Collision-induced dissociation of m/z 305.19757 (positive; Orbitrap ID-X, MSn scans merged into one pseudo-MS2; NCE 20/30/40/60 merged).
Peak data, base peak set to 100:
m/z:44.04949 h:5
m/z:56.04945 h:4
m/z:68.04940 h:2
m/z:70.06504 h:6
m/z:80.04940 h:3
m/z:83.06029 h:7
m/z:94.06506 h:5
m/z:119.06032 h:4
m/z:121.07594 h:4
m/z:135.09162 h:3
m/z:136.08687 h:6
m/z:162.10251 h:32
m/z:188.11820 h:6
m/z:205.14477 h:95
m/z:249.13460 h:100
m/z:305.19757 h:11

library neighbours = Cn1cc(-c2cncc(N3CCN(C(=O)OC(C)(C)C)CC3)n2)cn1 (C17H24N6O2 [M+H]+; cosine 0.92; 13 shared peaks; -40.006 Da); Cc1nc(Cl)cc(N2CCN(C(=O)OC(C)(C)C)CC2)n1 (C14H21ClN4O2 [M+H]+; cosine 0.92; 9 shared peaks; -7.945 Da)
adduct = [M+H]+
neutral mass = 304.1899
candidate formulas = C16H24N4O2 (+1.2 ppm), C13H25FN4O3 (-2.5 ppm), C15H29ClN2O2 (-4.8 ppm); 7 CHNOPSFCl formulas within 5 ppm
formula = C16H24N4O2
smiles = C(=O)(OC(C)(C)C)N1CCN(c2ccc(C3CC3)nn2)CC1
name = Tert-butyl 4-(6-cyclopropylpyridazin-3-yl)piperazine-1-carboxylate
